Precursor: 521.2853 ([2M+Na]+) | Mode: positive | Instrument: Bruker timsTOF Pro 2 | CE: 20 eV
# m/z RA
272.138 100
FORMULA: C13H19N3O2
PRECURSOR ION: C26H38N6NaO4+
